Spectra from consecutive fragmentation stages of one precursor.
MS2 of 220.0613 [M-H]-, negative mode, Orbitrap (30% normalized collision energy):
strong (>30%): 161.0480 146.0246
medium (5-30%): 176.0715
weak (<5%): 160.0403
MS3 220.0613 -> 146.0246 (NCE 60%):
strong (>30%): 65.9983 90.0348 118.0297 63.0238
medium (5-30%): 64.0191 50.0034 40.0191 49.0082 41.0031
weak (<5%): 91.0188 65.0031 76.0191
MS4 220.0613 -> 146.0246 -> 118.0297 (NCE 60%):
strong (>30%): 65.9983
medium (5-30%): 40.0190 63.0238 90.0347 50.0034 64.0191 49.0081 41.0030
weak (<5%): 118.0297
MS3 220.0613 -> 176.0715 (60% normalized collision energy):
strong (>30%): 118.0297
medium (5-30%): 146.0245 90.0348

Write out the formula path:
C11H10NO4- -(C3H6O2)-> C8H4NO2- -(CO)-> C7H4NO-
C11H10NO4- -(CO2)-> C10H10NO2-
Q: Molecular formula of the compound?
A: C11H11NO4
Q: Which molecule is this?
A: 5,6-dimethoxy-1H-indole-2-carboxylic acid
Q: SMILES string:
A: COc1cc2cc(C(=O)O)[nH]c2cc1OC
